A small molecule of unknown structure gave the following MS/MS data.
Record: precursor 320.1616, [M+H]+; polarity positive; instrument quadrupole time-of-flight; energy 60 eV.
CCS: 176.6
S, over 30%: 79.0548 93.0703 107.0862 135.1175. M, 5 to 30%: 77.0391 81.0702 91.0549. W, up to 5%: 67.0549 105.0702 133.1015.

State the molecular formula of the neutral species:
C16H21N3O4
Compound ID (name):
5-methoxy-2,6-dioxo-N-[(1r,3r,5r,7r)-adamantan-2-yl]-1,2,3,6-tetrahydropyrimidine-4-carboxamide
Structural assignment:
COc1c(C(=O)NC2C3CC4CC(C3)CC2C4)[nH]c(=O)[nH]c1=O
